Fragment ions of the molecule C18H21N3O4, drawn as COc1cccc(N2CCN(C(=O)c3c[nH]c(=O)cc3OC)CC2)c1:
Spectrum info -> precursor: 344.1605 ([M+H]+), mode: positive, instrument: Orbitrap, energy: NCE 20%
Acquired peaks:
+++ (> 30 %):
152.0342	193.1335
++ (5–30 %):
191.1064	206.0926	344.1591
